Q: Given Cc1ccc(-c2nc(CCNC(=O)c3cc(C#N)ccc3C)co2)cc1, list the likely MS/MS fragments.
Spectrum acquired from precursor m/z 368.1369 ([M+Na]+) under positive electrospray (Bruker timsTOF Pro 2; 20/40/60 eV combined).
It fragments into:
strong, over 30%: 91.054 [C7H7+] 190.087 368.137 [C21H19N3NaO2+]
medium, 5 to 30%: 103.053 [C8H7+] 105.070 132.081 [C9H10N+] 134.097 [C9H12N+] 161.074 [C9H9N2O+] 218.082
